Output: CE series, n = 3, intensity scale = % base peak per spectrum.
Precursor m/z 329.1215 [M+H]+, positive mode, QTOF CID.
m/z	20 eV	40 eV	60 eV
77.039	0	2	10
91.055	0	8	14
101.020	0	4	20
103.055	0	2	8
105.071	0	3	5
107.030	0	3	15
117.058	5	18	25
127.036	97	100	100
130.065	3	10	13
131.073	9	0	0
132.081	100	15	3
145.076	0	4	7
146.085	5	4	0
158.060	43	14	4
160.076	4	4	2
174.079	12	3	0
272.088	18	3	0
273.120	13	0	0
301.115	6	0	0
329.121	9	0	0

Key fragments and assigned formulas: 127.036 C7H5F2+; 107.030 C7H4F+; 91.055 C7H7+. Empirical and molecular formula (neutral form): C17H14F2N4O. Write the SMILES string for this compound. Cc1cccc(-n2cc(C(=O)NCc3cc(F)ccc3F)nn2)c1.
